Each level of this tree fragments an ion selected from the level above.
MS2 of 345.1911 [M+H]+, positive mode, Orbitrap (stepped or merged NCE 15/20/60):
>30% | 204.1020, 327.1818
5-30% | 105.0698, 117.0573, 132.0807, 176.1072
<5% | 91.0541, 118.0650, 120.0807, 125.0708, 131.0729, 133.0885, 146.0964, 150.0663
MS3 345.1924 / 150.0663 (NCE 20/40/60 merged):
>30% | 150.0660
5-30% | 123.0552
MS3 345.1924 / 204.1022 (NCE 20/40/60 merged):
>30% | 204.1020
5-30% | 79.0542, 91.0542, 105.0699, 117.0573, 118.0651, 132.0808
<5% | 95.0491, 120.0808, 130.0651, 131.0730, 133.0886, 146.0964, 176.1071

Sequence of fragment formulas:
C18H25N4O3+, minus C11H17NO2 gives C7H8N3O+
C18H25N4O3+, minus C6H11N3O gives C12H14NO2+
1. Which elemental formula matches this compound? C18H24N4O3
2. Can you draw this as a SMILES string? Cc1cc(C(=O)NCC(O)c2ccnn2C)ccc1N1CCOCC1
